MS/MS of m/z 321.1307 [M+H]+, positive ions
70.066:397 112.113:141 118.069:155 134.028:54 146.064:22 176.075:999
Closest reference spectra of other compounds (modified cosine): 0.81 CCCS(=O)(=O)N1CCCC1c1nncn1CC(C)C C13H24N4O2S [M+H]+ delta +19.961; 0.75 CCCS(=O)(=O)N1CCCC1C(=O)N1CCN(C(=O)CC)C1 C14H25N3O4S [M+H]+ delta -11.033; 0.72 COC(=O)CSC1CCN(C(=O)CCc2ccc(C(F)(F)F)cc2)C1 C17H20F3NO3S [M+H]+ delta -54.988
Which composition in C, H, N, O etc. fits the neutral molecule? C13H24N2O3S2
How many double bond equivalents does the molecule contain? 3
Annotated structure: CCCS(=O)(=O)N1CCCC1C(=O)N1CCSC(C)C1
MS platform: Bruker timsTOF Pro 2
Which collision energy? 40 eV
Collision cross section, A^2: 170.7
